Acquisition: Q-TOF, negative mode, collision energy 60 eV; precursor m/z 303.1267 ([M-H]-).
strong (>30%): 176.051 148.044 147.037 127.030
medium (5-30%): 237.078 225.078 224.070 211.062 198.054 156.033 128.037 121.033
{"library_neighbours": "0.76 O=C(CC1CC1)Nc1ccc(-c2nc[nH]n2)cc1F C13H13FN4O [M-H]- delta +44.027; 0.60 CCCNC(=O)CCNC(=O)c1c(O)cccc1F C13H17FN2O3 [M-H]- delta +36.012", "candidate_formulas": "C15H17FN4O2 (+1.4 ppm), C9H19F3N4O4 (-6.1 ppm), C11H23ClF2N2O3 (-8.4 ppm); 35 CHNOPSFCl formulas within 10 ppm", "formula": "C15H17FN4O2", "fragments": "176.051 C10H7FNO-; 147.037 C8H4FN2-; 127.030 C8H3N2-", "smiles": "CCC1OCCC1C(=O)Nc1ccc(-c2nc[nH]n2)cc1F"}
